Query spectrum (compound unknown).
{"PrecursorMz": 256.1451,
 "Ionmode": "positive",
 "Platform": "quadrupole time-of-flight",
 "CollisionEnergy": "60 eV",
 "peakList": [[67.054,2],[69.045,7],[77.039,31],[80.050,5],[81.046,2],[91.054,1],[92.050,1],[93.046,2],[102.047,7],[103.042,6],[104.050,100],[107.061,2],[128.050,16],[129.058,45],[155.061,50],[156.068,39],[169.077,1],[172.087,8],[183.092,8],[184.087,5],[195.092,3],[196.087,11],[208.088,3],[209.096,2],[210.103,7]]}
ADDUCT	[M+H]+
FORMULA	C15H17N3O
GROUPS	aniline nitrogen; benzene ring; pyrimidine
SMILES	c1ccc(-c2nccc(NCC3CCCO3)n2)cc1
NAME	N-{[(2R)-oxolan-2-yl]methyl}-2-phenylpyrimidin-4-amine
